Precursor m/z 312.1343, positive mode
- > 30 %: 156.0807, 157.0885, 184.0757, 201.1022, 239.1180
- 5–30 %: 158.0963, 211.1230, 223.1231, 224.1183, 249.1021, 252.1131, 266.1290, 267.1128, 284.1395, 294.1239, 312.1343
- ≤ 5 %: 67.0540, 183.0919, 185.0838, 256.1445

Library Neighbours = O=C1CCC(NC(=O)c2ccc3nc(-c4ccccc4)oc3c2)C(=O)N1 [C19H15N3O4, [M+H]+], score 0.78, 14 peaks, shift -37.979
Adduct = [M+H]+
Neutral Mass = 311.1270
Formula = C17H17N3O3
Fragments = 294.1239 C17H16N3O2+, 284.1395 C16H18N3O2+, 249.1021 C16H13N2O+, 239.1180 C15H15N2O+, 201.1022 C12H13N2O+, 184.0757 C12H10NO+, 157.0885 C11H11N+, 156.0807 C11H10N+
Neutral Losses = H2O (water) to 294.1239, CO (carbon monoxide) to 284.1395
Smiles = Cc1ccc2nc(C)cc(C(=O)NC3CCC(=O)NC3=O)c2c1
Instrument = Orbitrap ID-X
Collision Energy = NCE 45
